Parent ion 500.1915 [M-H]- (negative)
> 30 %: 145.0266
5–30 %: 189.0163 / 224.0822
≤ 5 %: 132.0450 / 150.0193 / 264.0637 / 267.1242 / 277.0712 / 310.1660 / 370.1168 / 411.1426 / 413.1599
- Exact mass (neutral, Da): 501.1988
- Formulas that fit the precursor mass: C25H26F3N5O3 (0.0 ppm), C20H29F6N5OS (-1.8 ppm), C22H33ClFN5O3S (+2.2 ppm), C24H30F3NO7 (+2.7 ppm), C29H34Cl2FNO (-2.7 ppm); 138 CHNOPSFCl formulas within 5 ppm
- State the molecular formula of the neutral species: C25H26F3N5O3
- Structural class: Benzene and substituted derivatives / Anilides
- What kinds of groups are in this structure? carboxylic acid; amide; benzene ring; pyrimidine; trifluoromethyl
- Which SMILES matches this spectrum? CN(C)c1nc(Cc2ccc(NC(=O)c3ccc(C(F)(F)F)cc3)cc2)nc(N(C)C)c1CC(=O)O
- Instrument: Orbitrap ID-X
- Collision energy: NCE 60
